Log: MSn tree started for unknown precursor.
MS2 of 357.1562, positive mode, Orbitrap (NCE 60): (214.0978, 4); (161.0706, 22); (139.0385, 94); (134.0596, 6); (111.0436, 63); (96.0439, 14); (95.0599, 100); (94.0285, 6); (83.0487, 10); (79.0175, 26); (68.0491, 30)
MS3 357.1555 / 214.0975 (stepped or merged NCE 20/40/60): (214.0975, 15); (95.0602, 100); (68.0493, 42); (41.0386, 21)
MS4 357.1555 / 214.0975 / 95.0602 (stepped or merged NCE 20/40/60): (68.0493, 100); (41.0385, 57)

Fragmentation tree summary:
C18H21N4O4+, minus C6H9NO3 gives C12H12N3O+
1. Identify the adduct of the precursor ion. [M+NH4]+
2. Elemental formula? C18H17N3O4
3. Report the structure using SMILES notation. COC(=O)c1ccc(Cn2nc(C3CC3)n(-c3ccccc3)c2=O)o1
